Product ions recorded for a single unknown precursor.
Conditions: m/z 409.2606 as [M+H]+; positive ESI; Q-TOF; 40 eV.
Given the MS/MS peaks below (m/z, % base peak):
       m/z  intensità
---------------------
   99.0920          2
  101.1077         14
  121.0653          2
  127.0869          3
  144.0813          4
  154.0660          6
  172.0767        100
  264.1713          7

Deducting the [M+H]+ adduct from the precursor gives 409.2606 - 1.0073 = 408.2533 Da.
Entry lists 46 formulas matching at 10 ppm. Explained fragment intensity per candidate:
C21H33FN4O3 -0.8 ppm, 96%
C24H32N4O2 +2.0 ppm, 100%
C22H37N2O3P -2.1 ppm, 96%
C17H29FN10O +5.7 ppm, 100%
Parsimony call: C24H32N4O2 (+2.0 ppm, RDBE 11) beats C17H29FN10O, which covers the fragments equally but needs more heteroatom kinds.
Taking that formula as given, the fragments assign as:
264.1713 C14H22N3O2+, loss of C10H11N
172.0767 C11H10NO+, loss of C13H23N3O
154.0660 C11H8N+, loss of C13H25N3O2
144.0813 C10H10N+, loss of C14H23N3O2
101.1077 C5H13N2+, loss of C19H20N2O2
Here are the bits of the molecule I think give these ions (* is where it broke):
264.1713 *C(=O)N1CCC2(CC1)CC2C(=O)N1CCN(C)CC1
172.0767 *C(=O)c1cc2ccccc2n1CC
144.0813 *c1cc2ccccc2n1CC
101.1077 *N1CCN(C)CC1
Assigned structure CCn1c(C(=O)N2CCC3(CC2)CC3C(=O)N2CCN(C)CC2)cc2ccccc21; molecular formula C24H32N4O2.
